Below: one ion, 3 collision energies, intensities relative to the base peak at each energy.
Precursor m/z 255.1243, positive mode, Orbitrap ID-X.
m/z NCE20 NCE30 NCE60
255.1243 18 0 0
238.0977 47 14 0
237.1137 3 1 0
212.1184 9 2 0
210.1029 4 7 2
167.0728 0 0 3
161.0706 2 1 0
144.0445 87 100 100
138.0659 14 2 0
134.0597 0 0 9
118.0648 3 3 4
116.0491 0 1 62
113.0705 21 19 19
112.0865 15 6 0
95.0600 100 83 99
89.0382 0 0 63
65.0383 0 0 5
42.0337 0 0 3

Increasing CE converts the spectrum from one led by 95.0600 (C5H7N2+) to one led by 144.0445 (C9H6NO+).
- Ionization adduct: [M+H]+
- Assign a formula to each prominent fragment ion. 238.0977 C14H12N3O+, 144.0445 C9H6NO+, 138.0659 C6H8N3O+, 116.0491 C8H6N+, 112.0865 C5H10N3+, 95.0600 C5H7N2+
- Molecular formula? C14H14N4O
- SMILES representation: Cc1cc(CNC(=O)c2cc3ccccc3[nH]2)n[nH]1
